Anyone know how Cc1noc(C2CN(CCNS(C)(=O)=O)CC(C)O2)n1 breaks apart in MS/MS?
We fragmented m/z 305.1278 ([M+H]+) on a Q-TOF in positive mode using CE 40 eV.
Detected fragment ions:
122.0278 / 1.00 C3H8NO2S+, 191.0856 / 0.38 C7H15N2O2S+, 112.0766 / 0.30 C6H10NO+, 221.0963 / 0.23 C8H17N2O3S+, 193.1008 / 0.19 C7H17N2O2S+, 126.0922 / 0.17 C7H12NO+, 100.0765 / 0.15 C5H10NO+, 98.0973 / 0.11 C6H12N+, 99.0685 / 0.08, 210.1241 / 0.08 C10H16N3O2+, 113.1077 / 0.06 C6H13N2+, 196.1084 / 0.05 C9H14N3O2+
CCS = 171.7
